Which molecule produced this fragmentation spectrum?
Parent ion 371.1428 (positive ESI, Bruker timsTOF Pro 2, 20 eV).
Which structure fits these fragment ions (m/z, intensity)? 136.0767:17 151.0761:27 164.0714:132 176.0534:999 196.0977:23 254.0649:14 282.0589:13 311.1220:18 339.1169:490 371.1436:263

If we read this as [M+H]+, the neutral should be 371.1428 - 1.0073 = 370.1355 Da.
Of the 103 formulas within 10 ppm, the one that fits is C20H22N2O3S (+1.1 ppm, RDBE 11).
Proposed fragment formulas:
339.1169 C19H19N2O2S+, loss of methanol (CH4O)
176.0534 C10H10NS+, loss of C10H13NO3
164.0714 C9H10NO2+, loss of C11H13NOS
Structural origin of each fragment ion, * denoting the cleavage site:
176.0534 *C(C)(C)c1nc2ccccc2s1
With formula C20H22N2O3S, the structure that explains the spectrum is COc1cccc(C(OC)C(=O)NC(C)(C)c2nc3ccccc3s2)c1.
